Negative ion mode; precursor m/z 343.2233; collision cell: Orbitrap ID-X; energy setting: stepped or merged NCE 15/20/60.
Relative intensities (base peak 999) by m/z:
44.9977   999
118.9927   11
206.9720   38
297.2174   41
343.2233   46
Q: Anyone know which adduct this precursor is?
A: [M+HCOO]-
Q: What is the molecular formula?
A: C16H30N2O3
Q: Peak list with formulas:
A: 297.2174 C16H29N2O3-
Q: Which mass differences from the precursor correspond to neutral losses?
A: CH2O2 (formic acid from the adduct) to 297.2174
Q: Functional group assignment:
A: alcohol, urea
Q: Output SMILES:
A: CC1(C)CCCN(C(=O)NCCC2(O)CCOCC2)CC1
